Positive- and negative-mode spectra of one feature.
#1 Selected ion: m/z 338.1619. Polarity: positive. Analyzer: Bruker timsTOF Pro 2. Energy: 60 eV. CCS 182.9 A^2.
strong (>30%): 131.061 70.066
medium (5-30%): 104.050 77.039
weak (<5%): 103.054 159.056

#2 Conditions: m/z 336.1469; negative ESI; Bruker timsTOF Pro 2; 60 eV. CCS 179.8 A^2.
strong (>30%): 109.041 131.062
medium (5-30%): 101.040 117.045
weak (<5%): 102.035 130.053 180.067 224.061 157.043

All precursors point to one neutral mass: 337.1546 from 338.1619 as [M+H]+; 337.1542 from 336.1469 as [M-H]-.
{"formula": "C18H19N5O2", "fragments": "from the [M-H]- precursor, 131.062 C8H7N2-, 130.053 C8H6N2-, 117.045 C7H5N2-, 109.041 C5H5N2O-, 102.035 C7H4N-", "smiles": "c1cccc2[nH]nc(CC(=O)N3CCCC3c3noc(C4CC4)n3)c12"}
